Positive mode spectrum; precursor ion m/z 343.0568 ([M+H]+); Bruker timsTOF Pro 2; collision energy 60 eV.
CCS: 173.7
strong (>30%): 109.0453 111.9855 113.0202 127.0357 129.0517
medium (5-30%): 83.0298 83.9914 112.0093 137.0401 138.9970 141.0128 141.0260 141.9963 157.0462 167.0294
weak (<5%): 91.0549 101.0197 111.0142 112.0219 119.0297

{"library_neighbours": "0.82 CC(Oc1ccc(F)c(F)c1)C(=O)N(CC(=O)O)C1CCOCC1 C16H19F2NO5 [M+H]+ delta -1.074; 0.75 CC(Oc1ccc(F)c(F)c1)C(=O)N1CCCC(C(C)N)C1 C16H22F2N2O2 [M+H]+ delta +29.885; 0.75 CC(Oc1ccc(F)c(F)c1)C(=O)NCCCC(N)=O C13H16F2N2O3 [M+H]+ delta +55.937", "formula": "C14H12F2N2O4S", "smiles": "CC(Oc1ccc(F)c(F)c1)C(=O)NCc1nc(C(=O)O)cs1", "name": "2-{[2-(3,4-difluorophenoxy)propanamido]methyl}-1,3-thiazole-4-carboxylic acid"}
